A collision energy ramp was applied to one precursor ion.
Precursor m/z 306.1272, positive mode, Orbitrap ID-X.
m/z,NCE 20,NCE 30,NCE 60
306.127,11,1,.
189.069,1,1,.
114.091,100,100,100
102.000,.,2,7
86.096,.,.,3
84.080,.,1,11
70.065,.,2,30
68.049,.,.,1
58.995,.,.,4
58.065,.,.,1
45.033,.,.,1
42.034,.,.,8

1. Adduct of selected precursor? [M+H]+
2. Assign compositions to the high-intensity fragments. 114.091 C6H12NO+; 84.080 C5H10N+; 70.065 C4H8N+
3. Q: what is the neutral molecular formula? C15H19N3O2S
4. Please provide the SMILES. Cc1ccc(-c2nnc(SCCN3CCOCC3)o2)cc1
